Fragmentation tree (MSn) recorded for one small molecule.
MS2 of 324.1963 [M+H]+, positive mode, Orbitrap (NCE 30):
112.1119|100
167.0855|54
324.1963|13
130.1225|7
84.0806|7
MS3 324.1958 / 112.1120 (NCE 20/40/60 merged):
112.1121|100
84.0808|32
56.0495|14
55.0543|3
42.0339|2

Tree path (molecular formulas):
C21H26NO2+, minus C14H12O2 gives C7H14N+
{"formula": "C21H25NO2", "class": "Benzene and substituted derivatives / Diphenylmethanes", "smiles": "CCN1CCCC(OC(=O)C(c2ccccc2)c2ccccc2)C1", "name": "piperidolate"}
